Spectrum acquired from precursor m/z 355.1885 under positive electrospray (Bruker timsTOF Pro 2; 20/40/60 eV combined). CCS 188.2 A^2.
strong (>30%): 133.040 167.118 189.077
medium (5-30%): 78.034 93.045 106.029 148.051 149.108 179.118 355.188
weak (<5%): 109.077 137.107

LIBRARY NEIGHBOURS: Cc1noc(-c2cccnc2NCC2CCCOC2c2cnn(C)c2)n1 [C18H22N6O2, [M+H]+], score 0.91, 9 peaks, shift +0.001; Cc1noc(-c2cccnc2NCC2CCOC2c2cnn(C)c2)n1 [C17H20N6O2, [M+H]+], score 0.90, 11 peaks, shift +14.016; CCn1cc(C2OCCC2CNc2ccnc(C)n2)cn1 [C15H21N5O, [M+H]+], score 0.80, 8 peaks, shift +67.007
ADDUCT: [M+H]+
FORMULA: C18H22N6O2
FRAGMENTS: 189.077 C9H9N4O+; 179.118 C10H15N2O+; 167.118 C9H15N2O+; 148.051 C7H6N3O+; 133.040 C7H5N2O+; 106.029 C6H4NO+; 93.045 C5H5N2+; 78.034 C5H4N+
GROUPS: pyridine, pyrazole
SMILES: CCn1cc(C2OCCC2CNc2ncccc2-c2nc(C)no2)cn1
